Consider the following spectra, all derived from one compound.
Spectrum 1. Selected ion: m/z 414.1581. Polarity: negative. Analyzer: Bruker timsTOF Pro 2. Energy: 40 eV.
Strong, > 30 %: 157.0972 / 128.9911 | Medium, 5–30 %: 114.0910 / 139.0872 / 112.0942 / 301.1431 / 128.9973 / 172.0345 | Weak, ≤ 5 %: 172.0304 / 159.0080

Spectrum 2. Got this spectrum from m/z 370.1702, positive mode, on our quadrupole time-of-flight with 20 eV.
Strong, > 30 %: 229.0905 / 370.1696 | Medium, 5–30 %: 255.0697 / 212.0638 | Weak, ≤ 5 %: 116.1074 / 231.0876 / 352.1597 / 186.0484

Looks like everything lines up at 369.1599 from 414.1581 as [M+HCOO]-; 369.1629 from 370.1702 as [M+H]+ neutral.
FORMULA	C18H25ClFN3O2
FRAGMENTS	from the [M+HCOO]- precursor, 157.0972 C7H13N2O2-, 139.0872 C7H11N2O-, 128.9911 C6H3ClF-, 114.0910 C6H12NO-
SMILES	CN1CCC(NC(=O)NCC2CCC(O)C2)C1c1ccc(Cl)c(F)c1
